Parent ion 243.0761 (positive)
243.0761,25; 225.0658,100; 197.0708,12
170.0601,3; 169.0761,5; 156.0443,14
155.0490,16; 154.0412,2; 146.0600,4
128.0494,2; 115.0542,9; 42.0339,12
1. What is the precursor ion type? [M+H]+
2. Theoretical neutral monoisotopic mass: 242.0691
3. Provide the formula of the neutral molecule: C13H10N2O3
4. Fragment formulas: 225.0658 C13H9N2O2+, 197.0708 C12H9N2O+, 169.0761 C11H9N2+
5. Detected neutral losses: H2O (water) to 225.0658, CH2O2 (formic acid (or H2O + CO)) to 197.0708
6. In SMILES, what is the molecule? OC(=O)c1cn(C)nc1-c1coc2ccccc12
7. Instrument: Orbitrap ID-X
8. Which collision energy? stepped or merged NCE 20/30/60
